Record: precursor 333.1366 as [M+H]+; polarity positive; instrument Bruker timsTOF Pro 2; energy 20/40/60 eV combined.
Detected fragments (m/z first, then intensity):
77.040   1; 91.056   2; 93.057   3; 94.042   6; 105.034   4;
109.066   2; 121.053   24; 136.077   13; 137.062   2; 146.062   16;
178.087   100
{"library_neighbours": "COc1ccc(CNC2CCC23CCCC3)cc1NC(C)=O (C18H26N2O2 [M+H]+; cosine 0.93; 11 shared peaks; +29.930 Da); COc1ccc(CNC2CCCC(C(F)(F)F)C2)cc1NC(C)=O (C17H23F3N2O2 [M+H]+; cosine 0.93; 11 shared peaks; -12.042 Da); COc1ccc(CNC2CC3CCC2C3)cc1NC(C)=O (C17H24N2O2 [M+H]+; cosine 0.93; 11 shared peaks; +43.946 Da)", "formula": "C18H21ClN2O2", "fragments": "178.087 C10H12NO2+, 146.062 C9H8NO+, 136.077 C8H10NO+, 105.034 C7H5O+, 93.057 C6H7N+", "rdbe": "9", "smiles": "COc1ccc(CNCc2ccc(C)c(Cl)c2)cc1NC(C)=O"}
